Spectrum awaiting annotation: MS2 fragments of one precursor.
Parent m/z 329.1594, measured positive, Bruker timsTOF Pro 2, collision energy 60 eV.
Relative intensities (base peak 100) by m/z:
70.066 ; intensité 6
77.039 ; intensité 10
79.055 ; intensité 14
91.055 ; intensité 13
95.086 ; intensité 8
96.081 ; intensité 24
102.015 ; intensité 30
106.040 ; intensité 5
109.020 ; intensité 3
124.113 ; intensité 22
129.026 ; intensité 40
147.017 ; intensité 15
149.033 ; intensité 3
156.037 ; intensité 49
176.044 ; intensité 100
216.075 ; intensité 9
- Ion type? [M+H]+
- Suggest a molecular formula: C15H19F3N4O
- Write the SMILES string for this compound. CC(=O)N1CCCC1C1CCCN1c1nccc(C(F)(F)F)n1
